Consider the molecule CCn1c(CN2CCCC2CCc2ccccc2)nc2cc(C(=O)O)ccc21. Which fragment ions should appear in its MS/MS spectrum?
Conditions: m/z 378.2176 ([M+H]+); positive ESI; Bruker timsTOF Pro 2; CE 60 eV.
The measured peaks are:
peakList <- data.frame(mz = c(82.066, 84.081, 91.055, 117.071, 203.083),
  intensity = c(66, 999, 110, 32, 21),
  ion = c("C5H8N+", "C5H10N+", "C7H7+", "C9H9+", "C11H11N2O2+"))
